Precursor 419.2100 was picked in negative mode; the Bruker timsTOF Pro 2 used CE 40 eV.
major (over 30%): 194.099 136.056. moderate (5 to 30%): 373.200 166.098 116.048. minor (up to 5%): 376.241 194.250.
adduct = [M+HCOO]-
neutral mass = 374.2118
candidate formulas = C20H27FN4O2 (0.0 ppm), C21H31N2O2P (-1.4 ppm), C12H26N10O4 (-5.5 ppm); 50 CHNOPSFCl formulas within 10 ppm
formula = C20H27FN4O2
fragments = 194.099 C11H13FNO-, 166.098 C8H12N3O-, 136.056 C8H7FN-
groups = amide, tertiary amine, benzene ring, morpholine, pyrazole, aryl fluoride
smiles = CC(C)(C)n1cc(C(=O)NCC(c2cccc(F)c2)N2CCOCC2)cn1
name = 1-tert-butyl-N-[2-(3-fluorophenyl)-2-(morpholin-4-yl)ethyl]-1H-pyrazole-4-carboxamide
